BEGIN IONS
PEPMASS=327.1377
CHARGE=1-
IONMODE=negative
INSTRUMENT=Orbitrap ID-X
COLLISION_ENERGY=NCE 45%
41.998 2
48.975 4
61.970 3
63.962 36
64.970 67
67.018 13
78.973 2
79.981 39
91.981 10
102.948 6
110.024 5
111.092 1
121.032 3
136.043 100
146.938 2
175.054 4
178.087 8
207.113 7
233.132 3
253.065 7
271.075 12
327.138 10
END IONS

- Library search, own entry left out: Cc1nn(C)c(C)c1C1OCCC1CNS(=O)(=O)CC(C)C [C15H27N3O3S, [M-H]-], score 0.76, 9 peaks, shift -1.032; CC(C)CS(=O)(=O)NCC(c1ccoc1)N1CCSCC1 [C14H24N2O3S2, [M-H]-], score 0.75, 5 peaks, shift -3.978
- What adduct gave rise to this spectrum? [M-H]-
- Neutral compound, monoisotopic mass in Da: 328.1457
- What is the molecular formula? C15H24N2O4S
- Which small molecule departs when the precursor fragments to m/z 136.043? C11H13NO2
- Structure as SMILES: CCCCS(=O)(=O)NCC1CCN(C(=O)c2ccoc2)CC1
